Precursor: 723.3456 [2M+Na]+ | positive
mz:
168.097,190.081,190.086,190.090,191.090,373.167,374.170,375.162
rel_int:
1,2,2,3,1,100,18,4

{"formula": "C17H26N4O2S", "smiles": "O=C1CCCCCCN1CC(=O)Nc1ncc(C2CCNCC2)s1", "instrument": "Bruker timsTOF Pro 2", "collision_energy": "stepped 20/40/60 eV", "ccs": "266.6"}
